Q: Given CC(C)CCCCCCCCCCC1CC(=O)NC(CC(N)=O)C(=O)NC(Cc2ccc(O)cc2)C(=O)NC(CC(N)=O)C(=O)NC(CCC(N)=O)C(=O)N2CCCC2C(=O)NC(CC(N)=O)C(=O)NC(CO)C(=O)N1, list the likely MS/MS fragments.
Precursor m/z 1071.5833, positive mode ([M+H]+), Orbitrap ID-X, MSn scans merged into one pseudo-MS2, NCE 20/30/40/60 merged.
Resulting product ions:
(351.265 18%)|(278.114 18%)|(212.238 27%)|(136.076 38%) (C8H10NO+)|(91.054 15%) (C7H7+)|(87.055 18%)|(70.065 100%) (C4H8N+)|(70.029 19%) (C3H4NO+)
